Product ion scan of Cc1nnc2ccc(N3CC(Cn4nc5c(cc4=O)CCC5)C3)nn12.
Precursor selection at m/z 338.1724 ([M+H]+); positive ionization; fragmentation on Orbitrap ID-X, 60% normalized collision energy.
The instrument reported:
strong (>30%): 162.0772 [C7H8N5+]
medium (5-30%): 135.0662 [C6H7N4+] 136.0754 150.0772 [C6H8N5+] 190.1087 [C9H12N5+] 215.1043
weak (<5%): 66.0336 [C4H4N+] 93.0444 [C5H5N2+] 108.0804 132.0805 134.0586 [C6H6N4+] 149.0697 [C6H7N5+] 160.0755 [C10H10NO+]
